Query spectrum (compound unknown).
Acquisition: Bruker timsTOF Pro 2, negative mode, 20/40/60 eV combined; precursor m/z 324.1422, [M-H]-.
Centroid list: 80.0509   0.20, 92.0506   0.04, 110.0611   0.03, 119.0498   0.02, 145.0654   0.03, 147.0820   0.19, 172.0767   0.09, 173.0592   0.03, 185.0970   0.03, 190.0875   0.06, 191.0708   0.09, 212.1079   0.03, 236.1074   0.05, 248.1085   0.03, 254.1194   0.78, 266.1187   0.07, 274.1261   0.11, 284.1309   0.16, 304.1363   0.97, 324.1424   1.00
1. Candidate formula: C17H21F2NO3
2. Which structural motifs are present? amide; phenol; alcohol; benzene ring; piperidine
3. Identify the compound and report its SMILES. O=C(c1ccc2c(c1O)CCCC2)N1CCC(F)(F)C(CO)C1
